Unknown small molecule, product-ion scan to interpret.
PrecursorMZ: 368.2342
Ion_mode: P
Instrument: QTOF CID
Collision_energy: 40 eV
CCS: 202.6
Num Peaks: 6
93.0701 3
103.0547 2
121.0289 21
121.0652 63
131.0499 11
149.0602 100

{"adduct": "[M+H]+", "formula": "C22H29N3O2", "smiles": "CCOc1ccccc1C(=O)Nc1ccc(CN2CCN(CC)CC2)cc1", "name": "2-ethoxy-N-{4-[(4-ethylpiperazin-1-yl)methyl]phenyl}benzamide"}
